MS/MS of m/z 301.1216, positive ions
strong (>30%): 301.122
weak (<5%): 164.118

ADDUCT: [M+H]+
CANDIDATE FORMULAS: C13H20N2O4S (-0.2 ppm), C16H17ClN4 (+0.5 ppm), C10H21FN2O5S (-4.0 ppm); 20 CHNOPSFCl formulas within 5 ppm
FORMULA: C16H17ClN4
SMILES: Cc1cc(N(C)C)n2nc(-c3ccc(Cl)cc3)c(C)c2n1
INSTRUMENT: Orbitrap ID-X
COLLISION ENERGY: NCE 20
